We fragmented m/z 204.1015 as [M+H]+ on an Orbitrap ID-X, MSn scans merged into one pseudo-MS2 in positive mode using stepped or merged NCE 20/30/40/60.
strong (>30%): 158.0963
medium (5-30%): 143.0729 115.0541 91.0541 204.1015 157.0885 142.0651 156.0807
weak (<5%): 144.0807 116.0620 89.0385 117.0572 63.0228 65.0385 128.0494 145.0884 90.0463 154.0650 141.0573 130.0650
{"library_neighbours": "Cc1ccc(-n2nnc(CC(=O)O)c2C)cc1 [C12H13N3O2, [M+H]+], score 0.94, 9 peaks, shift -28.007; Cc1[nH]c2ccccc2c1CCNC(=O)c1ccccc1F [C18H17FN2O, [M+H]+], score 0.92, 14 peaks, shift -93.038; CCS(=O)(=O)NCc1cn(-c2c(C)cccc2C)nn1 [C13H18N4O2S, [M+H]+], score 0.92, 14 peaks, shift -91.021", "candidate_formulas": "C12H13NO2 (-2.0 ppm), C7H14ClN5 (+2.2 ppm), C7H13F4NO (+4.4 ppm)", "formula": "C12H13NO2", "smiles": "Cc1ccc2[nH]c(C)c(CC(=O)O)c2c1"}
